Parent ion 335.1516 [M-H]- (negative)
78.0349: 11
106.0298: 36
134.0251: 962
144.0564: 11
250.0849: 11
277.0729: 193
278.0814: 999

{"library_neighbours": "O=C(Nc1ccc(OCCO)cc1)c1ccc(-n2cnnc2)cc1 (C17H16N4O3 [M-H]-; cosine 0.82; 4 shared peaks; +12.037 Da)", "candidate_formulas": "C19H20N4O2 (+0.7 ppm), C11H24N6O4S (+2.7 ppm), C11H25ClN8S (-6.7 ppm), C13H25ClN4O4 (+7.3 ppm); 44 CHNOPSFCl formulas within 10 ppm", "formula": "C19H20N4O2", "precursor_ion": "C19H19N4O2-", "fragments": "278.0814 C15H10N4O2-, 277.0729 C15H9N4O2-, 134.0251 C7H4NO2-", "rdbe": "12", "smiles": "n1cn(-c2ccc(C(=O)Nc3ccc(OC(C)CC)cc3)cc2)cn1", "instrument": "Bruker timsTOF Pro 2", "collision_energy": "40 eV", "ccs": "194.9"}
